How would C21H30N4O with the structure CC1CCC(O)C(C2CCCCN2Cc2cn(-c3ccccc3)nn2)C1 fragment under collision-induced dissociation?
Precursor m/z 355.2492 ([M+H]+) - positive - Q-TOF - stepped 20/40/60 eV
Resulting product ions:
Abundant [above 30% of base peak]: 130.066 210.186 [C13H24NO+] 355.251 [C21H31N4O+] | Less abundant [5-30%]: 77.040 [C6H5+] 98.098 [C6H12N+] 103.055 180.176 [C12H22N+] 327.244 | Low abundance [below 5%]: 84.082 [C5H10N+] 128.051 198.186 [C12H24NO+]
CCS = 192.6
